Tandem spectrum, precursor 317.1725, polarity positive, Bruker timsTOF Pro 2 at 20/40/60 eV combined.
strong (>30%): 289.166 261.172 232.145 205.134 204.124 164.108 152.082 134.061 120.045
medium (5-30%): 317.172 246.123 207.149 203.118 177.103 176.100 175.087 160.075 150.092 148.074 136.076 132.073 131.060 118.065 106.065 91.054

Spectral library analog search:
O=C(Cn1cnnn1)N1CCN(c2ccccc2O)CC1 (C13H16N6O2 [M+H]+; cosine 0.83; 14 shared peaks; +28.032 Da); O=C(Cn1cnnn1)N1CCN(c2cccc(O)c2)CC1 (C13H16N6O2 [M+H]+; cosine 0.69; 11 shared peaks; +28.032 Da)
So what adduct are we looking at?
[M+H]+
Formula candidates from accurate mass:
C15H20N6O2 (+1.4 ppm), C14H24F4O3 (-3.0 ppm), C10H20F4N6O (+5.5 ppm); 31 CHNOPSFCl formulas within 10 ppm
Which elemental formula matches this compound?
C15H20N6O2
Assign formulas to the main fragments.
205.134 C12H17N2O+, 164.108 C10H14NO+, 150.092 C9H12NO+, 134.061 C8H8NO+, 120.045 C7H6NO+
What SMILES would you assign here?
CCOc1ccccc1N1CCN(C(=O)Cn2cnnn2)CC1
